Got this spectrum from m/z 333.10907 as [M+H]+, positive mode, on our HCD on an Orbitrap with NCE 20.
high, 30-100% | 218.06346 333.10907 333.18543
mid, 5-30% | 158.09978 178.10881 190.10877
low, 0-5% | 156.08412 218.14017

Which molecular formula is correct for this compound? C17H20N2OS2.
